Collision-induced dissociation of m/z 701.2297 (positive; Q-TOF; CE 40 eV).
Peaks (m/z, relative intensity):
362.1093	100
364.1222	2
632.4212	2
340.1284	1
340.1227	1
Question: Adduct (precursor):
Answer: [2M+Na]+
Question: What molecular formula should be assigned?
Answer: C16H16F3N3O2
